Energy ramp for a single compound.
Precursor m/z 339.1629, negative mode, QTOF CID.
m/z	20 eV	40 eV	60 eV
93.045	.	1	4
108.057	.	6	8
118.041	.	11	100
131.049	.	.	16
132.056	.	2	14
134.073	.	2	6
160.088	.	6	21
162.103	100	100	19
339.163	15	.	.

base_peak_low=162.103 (C9H12N3-); base_peak_high=118.041 (C6H4N3-)
Q: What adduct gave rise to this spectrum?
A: [M-H]-
Q: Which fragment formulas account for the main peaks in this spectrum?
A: 162.103 C9H12N3-, 160.088 C9H10N3-, 132.056 C7H6N3-, 118.041 C6H4N3-
Q: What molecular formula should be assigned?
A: C19H21FN4O
Q: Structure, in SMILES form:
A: O=C(Nc1cccnc1N1CCCC1)NC1CCc2cc(F)ccc21
